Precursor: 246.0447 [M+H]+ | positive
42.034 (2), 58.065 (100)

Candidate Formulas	C11H13Cl2NO (0.0 ppm), C10H13ClNO2P (+0.7 ppm), C5H10F2N3O4P (-1.1 ppm), C10H7N5OS (+1.2 ppm); 11 CHNOPSFCl formulas within 5 ppm
Formula	C11H13Cl2NO
Fragments	58.065 C3H8N+
Class	Organic oxygen compounds > Organooxygen compounds > Carbonyl compounds
Smiles	CN(C)CCC(=O)c1ccc(Cl)c(Cl)c1
Name	1-(3,4-dichlorophenyl)-3-(dimethylamino)propan-1-one
Instrument	Orbitrap ID-X
Collision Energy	60% (normalized)
